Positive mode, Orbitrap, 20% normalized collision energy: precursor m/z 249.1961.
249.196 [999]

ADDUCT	[M+H]+
FORMULA	C15H24N2O
